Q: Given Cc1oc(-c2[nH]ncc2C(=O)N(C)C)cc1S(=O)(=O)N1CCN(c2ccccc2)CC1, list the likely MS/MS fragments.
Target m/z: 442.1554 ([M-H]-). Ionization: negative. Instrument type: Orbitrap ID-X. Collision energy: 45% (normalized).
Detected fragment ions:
442.156 : 209 C21H24N5O4S-
225.070 : 999 C10H13N2O2S-
218.093 : 145 C11H12N3O2-
217.085 : 262
216.078 : 772 C11H10N3O2-
202.062 : 77 C10H8N3O2-
188.082 : 188
174.067 : 333 C9H8N3O-
173.036 : 87 C9H5N2O2-
172.028 : 131
148.052 : 93
131.061 : 90 C8H7N2-
118.066 : 83 C8H8N-
92.050 : 90 C6H6N-
64.970 : 945 HO2S-
63.962 : 82 O2S-
